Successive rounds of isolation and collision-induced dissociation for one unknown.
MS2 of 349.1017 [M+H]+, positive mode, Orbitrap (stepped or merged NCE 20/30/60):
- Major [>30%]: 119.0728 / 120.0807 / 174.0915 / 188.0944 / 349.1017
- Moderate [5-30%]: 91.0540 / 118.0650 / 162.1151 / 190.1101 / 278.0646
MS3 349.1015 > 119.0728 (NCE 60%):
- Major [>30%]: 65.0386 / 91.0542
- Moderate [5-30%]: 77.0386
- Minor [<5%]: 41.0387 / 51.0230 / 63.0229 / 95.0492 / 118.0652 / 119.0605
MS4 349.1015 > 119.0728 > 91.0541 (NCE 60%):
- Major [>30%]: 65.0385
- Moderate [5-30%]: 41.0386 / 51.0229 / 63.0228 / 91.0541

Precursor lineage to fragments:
C17H18FN2O3S+ -(C9H9FNO3S)-> C8H9N+ -(CH2N)-> C7H7+
FORMULA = C17H17FN2O3S
SMILES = c1cc(C)ccc1N1CCC(NS(=O)(=O)c2cccc(F)c2)C1=O
NAME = 3-FLUORO-N-[1-(4-METHYLPHENYL)-2-OXOPYRROLIDIN-3-YL]BENZENE-1-SULFONAMIDE
